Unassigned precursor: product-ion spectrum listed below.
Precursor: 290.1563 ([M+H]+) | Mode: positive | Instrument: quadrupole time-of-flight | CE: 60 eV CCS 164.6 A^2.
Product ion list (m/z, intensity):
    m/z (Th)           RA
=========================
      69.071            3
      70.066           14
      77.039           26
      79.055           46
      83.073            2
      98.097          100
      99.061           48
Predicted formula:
C14H21F2NO3
Structure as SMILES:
C1CCN(C(=O)C2CCC(F)(F)CC2)C(C(=O)O)C1C
Proposed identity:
1-(4,4-difluorocyclohexanecarbonyl)-3-methylpiperidine-2-carboxylic acid
